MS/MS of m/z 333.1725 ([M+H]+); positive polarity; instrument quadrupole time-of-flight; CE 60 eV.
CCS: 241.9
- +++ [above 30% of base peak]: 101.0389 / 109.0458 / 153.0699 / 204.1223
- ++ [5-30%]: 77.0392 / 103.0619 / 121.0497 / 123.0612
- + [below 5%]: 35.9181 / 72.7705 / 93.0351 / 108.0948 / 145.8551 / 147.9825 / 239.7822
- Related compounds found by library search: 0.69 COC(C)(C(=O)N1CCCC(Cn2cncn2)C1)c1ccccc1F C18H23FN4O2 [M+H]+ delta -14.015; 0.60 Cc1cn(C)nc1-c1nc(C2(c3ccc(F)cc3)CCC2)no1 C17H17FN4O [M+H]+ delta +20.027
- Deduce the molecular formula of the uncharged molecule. C17H21FN4O2
- What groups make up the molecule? amide, methoxy, benzene ring, piperidine, aryl fluoride
- Please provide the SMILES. COC(C)(C(=O)N1CCC(n2cncn2)CC1)c1ccccc1F
- State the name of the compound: 2-(2-fluorophenyl)-2-methoxy-1-[4-(1H-1,2,4-triazol-1-yl)piperidin-1-yl]propan-1-one
